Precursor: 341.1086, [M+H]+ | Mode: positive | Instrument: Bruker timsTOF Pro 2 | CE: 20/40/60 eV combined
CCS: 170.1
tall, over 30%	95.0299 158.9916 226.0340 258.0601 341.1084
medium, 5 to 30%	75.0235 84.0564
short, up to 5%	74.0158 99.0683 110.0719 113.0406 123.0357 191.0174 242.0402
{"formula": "C14H17FN4O3S", "smiles": "COC1CC(c2nncn2C)N(S(=O)(=O)c2cccc(F)c2)C1"}
